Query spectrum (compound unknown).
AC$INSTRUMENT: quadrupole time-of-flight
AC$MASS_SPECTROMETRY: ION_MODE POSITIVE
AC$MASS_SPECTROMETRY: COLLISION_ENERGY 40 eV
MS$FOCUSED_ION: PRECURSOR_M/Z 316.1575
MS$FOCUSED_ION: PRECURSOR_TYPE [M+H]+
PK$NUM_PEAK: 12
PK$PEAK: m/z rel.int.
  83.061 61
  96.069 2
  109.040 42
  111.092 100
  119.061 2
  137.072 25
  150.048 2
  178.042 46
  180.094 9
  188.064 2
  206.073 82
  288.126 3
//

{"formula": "C16H18FN5O", "groups": "amide; benzene ring; imidazole; pyrazole; aryl fluoride", "smiles": "CCn1nc(C)cc1C(=O)Nc1nc2ccc(F)cc2n1CC"}
